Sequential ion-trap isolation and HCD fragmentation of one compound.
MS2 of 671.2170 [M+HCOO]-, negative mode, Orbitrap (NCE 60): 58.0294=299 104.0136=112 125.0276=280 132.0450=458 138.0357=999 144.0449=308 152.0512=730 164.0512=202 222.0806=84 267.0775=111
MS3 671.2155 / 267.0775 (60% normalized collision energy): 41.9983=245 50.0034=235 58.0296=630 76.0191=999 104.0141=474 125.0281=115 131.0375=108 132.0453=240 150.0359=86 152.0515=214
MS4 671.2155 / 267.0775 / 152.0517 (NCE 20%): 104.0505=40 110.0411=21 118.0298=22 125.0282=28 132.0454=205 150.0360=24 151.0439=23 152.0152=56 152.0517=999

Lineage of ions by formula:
C32H33F2N4O10-, minus C17H22F2N2O7 gives C15H11N2O3-
Q: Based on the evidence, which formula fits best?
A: C31H32F2N4O8
Q: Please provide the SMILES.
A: CC(=O)NCC1CN(c2ccc(OCC3(O)CCN(c4cc5c(cc4F)c(=O)c(C(=O)O)cn5C4CC4)CC3)c(F)c2)C(=O)O1
